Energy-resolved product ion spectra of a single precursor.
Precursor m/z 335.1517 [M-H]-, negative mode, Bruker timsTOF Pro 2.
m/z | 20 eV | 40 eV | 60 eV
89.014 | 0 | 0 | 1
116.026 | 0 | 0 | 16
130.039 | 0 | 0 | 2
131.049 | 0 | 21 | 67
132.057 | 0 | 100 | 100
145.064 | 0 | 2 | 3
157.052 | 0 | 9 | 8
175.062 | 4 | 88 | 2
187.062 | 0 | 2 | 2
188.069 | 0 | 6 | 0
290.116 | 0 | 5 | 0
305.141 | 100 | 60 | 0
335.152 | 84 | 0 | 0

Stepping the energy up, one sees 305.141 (C18H17N4O-) lose its lead to 132.057 (C7H6N3-).
Formula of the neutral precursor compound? C19H20N4O2. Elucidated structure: Cc1nc2c(C(=O)N3CCC(CO)(c4ccccc4)C3)ccnc2[nH]1.
